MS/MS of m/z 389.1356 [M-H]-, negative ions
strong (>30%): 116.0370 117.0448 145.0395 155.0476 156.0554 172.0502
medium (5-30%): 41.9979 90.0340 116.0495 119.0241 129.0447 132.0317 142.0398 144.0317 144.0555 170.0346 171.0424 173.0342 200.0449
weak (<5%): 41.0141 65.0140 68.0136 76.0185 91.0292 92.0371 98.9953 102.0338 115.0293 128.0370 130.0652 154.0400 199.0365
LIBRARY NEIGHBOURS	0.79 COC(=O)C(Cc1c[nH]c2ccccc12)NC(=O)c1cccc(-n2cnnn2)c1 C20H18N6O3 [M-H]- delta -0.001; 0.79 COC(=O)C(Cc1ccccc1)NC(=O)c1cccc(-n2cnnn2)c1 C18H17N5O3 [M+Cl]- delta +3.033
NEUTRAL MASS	390.1440
CANDIDATE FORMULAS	C25H20F2O2 (-0.7 ppm), C15H19ClN10O (-0.8 ppm), C20H18N6O3 (-3.0 ppm), C14H32Cl2N4S2 (-4.3 ppm), C17H28Cl2N4S (+4.4 ppm); 67 CHNOPSFCl formulas within 5 ppm
FORMULA	C20H18N6O3
FRAGMENTS	116.0495 C8H6N-; 90.0340 C6H4N-; 41.9979 CNO-
DIAGNOSTIC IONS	41.9979 = cyanate
CLASS	Benzenoids / Benzene and substituted derivatives
SMILES	COC(=O)C(Cc1c[nH]c2ccccc12)NC(=O)c1ccc(-n2cnnn2)cc1
INSTRUMENT	Orbitrap ID-X
COLLISION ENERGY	NCE 60
